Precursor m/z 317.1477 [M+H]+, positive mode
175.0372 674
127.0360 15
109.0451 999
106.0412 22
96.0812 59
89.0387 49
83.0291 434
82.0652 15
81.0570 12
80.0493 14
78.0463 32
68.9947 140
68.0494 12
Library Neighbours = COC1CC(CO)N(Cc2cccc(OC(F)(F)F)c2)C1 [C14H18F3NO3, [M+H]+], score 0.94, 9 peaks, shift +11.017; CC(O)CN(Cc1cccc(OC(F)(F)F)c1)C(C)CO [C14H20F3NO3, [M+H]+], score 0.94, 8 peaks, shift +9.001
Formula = C15H19F3N2O2
Groups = amide; tertiary amine; benzene ring; piperidine; trifluoromethyl
Name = 2-(1-{[3-(trifluoromethoxy)phenyl]methyl}piperidin-3-yl)acetamide
Smiles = NC(=O)CC1CCCN(Cc2cccc(OC(F)(F)F)c2)C1
Instrument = Bruker timsTOF Pro 2
Collision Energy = 60 eV
Ccs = 171.2
